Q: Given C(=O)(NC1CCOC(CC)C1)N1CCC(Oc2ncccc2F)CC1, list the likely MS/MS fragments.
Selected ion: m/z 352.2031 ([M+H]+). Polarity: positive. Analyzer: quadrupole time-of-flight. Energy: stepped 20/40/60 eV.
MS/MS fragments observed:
84.082[100] C5H10N+
110.061[11]
114.036[6] C5H5FNO+
127.087[21] C6H11N2O+
239.176[79]
352.204[2] C18H27FN3O3+
